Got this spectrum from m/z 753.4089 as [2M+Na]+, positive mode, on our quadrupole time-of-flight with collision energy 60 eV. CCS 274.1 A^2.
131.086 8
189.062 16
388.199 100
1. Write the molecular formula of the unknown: C22H27N3O2
2. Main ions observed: 388.199 C22H27N3NaO2+, 131.086 C10H11+
3. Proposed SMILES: C(=C(C)CN1CCC(Oc2ccnc(CNC(C)=O)c2)C1)c1ccccc1
